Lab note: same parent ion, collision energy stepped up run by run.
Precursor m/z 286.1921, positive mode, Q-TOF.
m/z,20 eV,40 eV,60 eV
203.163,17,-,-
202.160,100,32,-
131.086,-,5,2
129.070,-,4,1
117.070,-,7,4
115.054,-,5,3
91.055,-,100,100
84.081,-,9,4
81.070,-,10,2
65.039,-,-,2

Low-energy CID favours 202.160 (C14H20N+), whereas high-energy CID favours 91.055 (C7H7+).
ADDUCT	[M+H]+
FRAGMENTS	202.160 C14H20N+, 91.055 C7H7+
FORMULA	C17H23N3O
SMILES	Cc1nnc(CN(C)C2CCCC2Cc2ccccc2)o1
